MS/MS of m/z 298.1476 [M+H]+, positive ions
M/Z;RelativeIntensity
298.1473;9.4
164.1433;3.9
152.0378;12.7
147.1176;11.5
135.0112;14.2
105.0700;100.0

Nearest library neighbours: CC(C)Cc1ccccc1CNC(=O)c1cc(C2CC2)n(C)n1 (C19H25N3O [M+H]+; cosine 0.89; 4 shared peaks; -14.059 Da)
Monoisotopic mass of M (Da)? 297.1399
Formulas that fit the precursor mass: C15H23NO3S (+1.5 ppm), C15H21ClFN3 (-1.6 ppm), C13H25F2NS2 (+2.3 ppm), C12H24FNO4S (-2.3 ppm), C13H20FN5S (-6.8 ppm); 21 CHNOPSFCl formulas within 10 ppm
Empirical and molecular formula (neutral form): C15H23NO3S
Substructures: amide; sulfone; benzene ring
Identify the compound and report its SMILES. CCC(Cc1ccc(C)cc1)NC(=O)CCS(C)(=O)=O
Instrument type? Bruker timsTOF Pro 2
Energy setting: 20 eV
CCS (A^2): 166.5
